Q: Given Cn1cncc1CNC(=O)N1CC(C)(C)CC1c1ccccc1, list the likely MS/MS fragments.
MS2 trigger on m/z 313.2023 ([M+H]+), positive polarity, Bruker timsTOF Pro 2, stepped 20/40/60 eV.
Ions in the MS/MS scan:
**Intense, over 30%** 138.0670 [C6H8N3O+], 313.2033 [C18H25N4O+]
**Moderate, 5 to 30%** 83.0614 [C4H7N2+], 95.0611 [C5H7N2+], 96.0687 [C5H8N2+], 117.0706 [C9H9+], 176.1441 [C12H18N+]
**Faint, up to 5%** 159.1175 [C12H15+]
